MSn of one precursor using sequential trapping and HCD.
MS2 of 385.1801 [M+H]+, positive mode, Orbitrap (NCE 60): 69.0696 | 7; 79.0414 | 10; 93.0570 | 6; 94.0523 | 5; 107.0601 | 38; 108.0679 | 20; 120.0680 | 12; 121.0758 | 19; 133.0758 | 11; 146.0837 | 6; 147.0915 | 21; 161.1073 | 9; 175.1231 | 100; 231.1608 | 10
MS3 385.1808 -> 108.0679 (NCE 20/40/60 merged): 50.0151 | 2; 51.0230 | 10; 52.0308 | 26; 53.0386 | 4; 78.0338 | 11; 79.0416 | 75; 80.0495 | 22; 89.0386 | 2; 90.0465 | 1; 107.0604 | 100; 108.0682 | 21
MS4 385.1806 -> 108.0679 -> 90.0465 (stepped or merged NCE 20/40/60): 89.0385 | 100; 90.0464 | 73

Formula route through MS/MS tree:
C19H25N6OS+ -(C13H17N4OS)-> C6H8N2+
1. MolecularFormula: C19H24N6OS
2. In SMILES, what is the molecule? CCc1cc(=O)n2nc(N(C)CC3CCN(c4ccncc4)CC3)sc2n1
